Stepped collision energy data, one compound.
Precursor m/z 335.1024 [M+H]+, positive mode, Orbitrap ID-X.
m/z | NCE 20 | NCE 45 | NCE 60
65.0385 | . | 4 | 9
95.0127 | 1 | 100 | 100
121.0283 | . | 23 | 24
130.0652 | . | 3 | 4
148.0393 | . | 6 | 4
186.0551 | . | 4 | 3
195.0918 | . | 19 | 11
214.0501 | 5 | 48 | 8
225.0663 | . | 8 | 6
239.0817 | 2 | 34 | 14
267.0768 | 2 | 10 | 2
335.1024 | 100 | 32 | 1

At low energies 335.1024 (C19H15N2O4+) dominates the spectrum; 95.0127 (C5H3O2+) does so at high energies.
{"fragments": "239.0817 C14H11N2O2+; 214.0501 C12H8NO3+; 195.0918 C13H11N2+; 121.0283 C7H5O2+; 95.0127 C5H3O2+", "formula": "C19H14N2O4", "smiles": "CN1C(=O)c2cc(NC(=O)c3ccco3)ccc2Oc2ccccc21"}
